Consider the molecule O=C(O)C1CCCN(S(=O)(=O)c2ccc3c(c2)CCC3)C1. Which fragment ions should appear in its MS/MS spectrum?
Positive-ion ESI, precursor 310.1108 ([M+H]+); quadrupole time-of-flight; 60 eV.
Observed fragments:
large (30-100%) | 91.055 [C7H7+], 115.055 [C9H7+], 117.071 [C9H9+]
